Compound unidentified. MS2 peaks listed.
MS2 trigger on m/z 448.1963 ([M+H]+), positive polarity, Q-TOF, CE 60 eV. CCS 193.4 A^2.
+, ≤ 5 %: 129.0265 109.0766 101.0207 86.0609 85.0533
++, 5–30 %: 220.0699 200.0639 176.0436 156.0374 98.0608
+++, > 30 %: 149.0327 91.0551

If [M+H]+ is correct, the neutral compound is 448.1963 - 1.0073 = 447.1890 Da.
Of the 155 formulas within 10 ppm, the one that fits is C22H24F3N5O2 (+1.8 ppm, RDBE 12).
Sub-formulas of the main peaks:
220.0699 C8H9F3N3O+, loss of C14H16N2O
176.0436 C6H5F3N3+, loss of C16H20N2O2
149.0327 C5H4F3N2+, loss of C17H21N3O2
98.0608 C5H8NO+, loss of C17H17F3N4O
86.0609 C4H8NO+, loss of C18H17F3N4O
For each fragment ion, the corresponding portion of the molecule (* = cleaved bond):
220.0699 *CCN(*)C(=O)Cn1ccc(C(F)(F)F)n1
149.0327 *Cn1ccc(C(F)(F)F)n1
86.0609 *C1COCCN1*
The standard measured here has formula C22H24F3N5O2 and structure Cc1nn(Cc2ccccc2)c(C)c1C1COCCN1C(=O)Cn1ccc(C(F)(F)F)n1.
